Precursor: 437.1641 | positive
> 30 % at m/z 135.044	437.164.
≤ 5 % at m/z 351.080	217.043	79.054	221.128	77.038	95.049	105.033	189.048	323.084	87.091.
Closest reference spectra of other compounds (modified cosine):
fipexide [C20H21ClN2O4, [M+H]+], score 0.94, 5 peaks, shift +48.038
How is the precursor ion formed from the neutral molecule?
[M+H]+
Write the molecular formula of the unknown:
C23H24N4O3S
Composition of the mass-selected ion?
C23H25N4O3S+
Rings/DBs:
14
Structural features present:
amide; tertiary amine; aniline nitrogen; benzene ring; piperazine; thiazole
Output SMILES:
O=C(Cc1csc(Nc2ccccc2)n1)N1CCN(Cc2ccc3c(c2)OCO3)CC1
Which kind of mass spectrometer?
Orbitrap ID-X
Which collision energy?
stepped or merged NCE 20/30/60
